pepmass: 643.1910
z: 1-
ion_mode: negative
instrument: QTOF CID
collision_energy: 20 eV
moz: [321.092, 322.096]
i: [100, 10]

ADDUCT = [2M-H]-
FORMULA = C15H18N2O4S
